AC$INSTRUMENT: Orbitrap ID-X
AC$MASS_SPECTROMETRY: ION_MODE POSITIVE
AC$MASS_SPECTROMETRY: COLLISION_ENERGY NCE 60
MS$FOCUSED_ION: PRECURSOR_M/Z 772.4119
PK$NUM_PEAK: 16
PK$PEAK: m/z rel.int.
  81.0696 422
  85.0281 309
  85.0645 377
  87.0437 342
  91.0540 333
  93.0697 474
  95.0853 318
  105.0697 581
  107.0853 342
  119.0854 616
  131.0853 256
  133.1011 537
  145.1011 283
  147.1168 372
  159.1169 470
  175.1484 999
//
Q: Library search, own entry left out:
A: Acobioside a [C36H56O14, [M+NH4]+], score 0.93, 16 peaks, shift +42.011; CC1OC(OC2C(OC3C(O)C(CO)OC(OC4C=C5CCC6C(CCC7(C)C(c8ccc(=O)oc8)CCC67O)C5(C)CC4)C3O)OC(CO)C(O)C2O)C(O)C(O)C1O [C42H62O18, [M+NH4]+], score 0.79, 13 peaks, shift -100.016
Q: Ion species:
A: [M+NH4]+
Q: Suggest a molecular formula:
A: C38H58O15
Q: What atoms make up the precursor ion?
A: C38H62NO15+
Q: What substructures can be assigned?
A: ester; lactone; alcohol; methoxy; steroid-type tetracycle
Q: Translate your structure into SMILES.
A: COC1C(O)C(C)OC(OC2C(CO)OC(OC3CC4CCC5C(CCC6(C)C(C7=CC(=O)OC7)CCC56O)C4(C)C(OC(C)=O)C3)C(O)C2O)C1O
